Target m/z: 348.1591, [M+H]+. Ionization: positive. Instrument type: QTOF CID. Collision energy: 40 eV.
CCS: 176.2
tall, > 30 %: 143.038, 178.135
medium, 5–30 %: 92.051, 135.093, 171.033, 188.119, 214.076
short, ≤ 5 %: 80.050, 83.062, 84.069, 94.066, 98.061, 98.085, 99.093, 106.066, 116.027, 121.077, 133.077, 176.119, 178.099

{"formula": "C17H22ClN5O", "smiles": "Cc1nn(CC(=O)N2CCN(Cc3ccccn3)CC2)c(C)c1Cl"}
